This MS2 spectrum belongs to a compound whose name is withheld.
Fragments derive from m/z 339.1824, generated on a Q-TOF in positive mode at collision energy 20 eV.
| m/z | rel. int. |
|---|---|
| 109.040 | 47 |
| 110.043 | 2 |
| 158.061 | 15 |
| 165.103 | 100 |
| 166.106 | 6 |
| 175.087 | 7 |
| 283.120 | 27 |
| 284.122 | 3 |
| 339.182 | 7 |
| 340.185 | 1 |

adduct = [M+H]+
neutral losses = C4H8 (butene) to 283.120
formula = C19H22N4O2
groups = amide, benzene ring, pyrazole
smiles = Cc1nn(C(C)(C)C)cc1C(=O)NCc1ncc(-c2ccccc2)o1
